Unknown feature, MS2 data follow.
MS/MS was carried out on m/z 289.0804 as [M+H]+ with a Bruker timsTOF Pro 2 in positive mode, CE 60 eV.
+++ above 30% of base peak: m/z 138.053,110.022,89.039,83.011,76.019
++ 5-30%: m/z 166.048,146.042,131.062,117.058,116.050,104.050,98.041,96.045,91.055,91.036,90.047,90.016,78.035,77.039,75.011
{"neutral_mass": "288.0722", "precursor_ion": "C12H12F3N2O3+", "fragments": "138.053 C5H7F3N+; 110.022 C3H3F3N+; 83.011 C2H2F3+", "formula": "C12H11F3N2O3", "rdbe": "7", "groups": "carboxylic acid; amide; pyridine; trifluoromethyl", "smiles": "C(=C)CN(CC(F)(F)F)C(=O)c1ccnc(C(=O)O)c1"}
